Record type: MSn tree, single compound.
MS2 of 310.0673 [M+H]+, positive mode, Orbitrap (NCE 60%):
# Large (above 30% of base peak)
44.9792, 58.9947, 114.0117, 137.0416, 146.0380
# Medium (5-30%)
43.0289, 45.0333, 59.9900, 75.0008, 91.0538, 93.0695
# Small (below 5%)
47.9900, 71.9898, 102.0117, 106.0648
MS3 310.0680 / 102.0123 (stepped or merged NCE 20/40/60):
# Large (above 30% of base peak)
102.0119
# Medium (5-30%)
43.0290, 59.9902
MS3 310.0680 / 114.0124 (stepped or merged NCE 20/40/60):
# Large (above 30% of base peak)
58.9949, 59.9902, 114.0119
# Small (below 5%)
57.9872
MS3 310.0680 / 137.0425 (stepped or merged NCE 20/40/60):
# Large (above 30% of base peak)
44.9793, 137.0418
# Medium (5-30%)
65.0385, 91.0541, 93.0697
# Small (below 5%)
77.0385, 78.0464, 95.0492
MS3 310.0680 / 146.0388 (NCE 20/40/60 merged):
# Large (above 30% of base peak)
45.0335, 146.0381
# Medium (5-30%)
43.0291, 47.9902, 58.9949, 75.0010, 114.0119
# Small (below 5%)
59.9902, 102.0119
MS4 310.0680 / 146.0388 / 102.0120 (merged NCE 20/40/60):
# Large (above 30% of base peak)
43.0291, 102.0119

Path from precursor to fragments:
C13H16N3O2S2+, minus C11H12O2S gives C2H4N3S+
C13H16N3O2S2+, minus C10H12O2S gives C3H4N3S+
C13H16N3O2S2+, minus C5H7N3O2S gives C8H9S+
C13H16N3O2S2+, minus C9H8OS gives C4H8N3OS+, minus C2H4O gives C2H4N3S+
Predicted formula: C13H15N3O2S2. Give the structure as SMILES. COCc1nnc(NC(=O)CSc2ccc(C)cc2)s1.
